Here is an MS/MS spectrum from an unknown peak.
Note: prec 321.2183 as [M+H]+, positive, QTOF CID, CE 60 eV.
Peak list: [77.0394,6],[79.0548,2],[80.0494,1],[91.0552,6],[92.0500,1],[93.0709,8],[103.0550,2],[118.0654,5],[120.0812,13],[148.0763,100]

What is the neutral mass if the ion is [M+H]+? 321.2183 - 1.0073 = 320.2110 Da.
Against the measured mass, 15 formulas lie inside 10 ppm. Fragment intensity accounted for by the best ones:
C15H29FN2O4 -0.4 ppm, 84%
C18H28N2O3 +3.2 ppm, 100%
C16H25FN6 -4.5 ppm, 100%
C11H25FN8O2 +8.0 ppm, 87%
Tie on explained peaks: C18H28N2O3 vs C16H25FN6. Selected C18H28N2O3 at +3.2 ppm, RDBE 6.
Fragment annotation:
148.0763 C9H10NO+, loss of C9H19NO2
120.0812 C8H10N+, loss of C10H19NO3
118.0654 C8H8N+, loss of C10H21NO3
93.0709 C7H9+, loss of C11H20N2O3
91.0552 C7H7+, loss of C11H22N2O3
77.0394 C6H5+, loss of C12H24N2O3
Thus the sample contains N-[2-(4-hydroxyoxan-4-yl)-2-methylpropyl]-4,5,6,7-tetrahydro-1H-indole-2-carboxamide (C18H28N2O3), drawn as CC(C)(CNC(=O)c1cc2c([nH]1)CCCC2)C1(O)CCOCC1.
